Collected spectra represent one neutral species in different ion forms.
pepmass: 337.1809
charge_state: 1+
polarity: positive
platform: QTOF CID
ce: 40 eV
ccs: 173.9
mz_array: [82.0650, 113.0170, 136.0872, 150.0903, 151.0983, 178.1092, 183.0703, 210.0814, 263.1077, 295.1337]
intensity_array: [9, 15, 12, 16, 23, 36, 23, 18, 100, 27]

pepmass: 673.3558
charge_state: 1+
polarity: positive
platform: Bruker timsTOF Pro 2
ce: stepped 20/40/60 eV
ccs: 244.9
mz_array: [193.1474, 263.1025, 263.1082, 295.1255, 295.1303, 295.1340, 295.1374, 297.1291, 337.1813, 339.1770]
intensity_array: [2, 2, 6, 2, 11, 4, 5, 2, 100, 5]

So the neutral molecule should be 336.1736 from 337.1809 as [M+H]+, 336.1743 from 673.3558 as [2M+H]+.
1. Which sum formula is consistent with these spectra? C15H24N6OS
2. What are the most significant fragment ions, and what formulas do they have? from the [M+H]+ precursor, 295.1337 C12H19N6OS+, 263.1077 C11H15N6S+, 151.0983 C7H11N4+, 136.0872 C7H10N3+, 113.0170 C4H5N2S+
3. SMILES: COCCc1nsc(N2CCC(c3nncn3C(C)C)CC2)n1
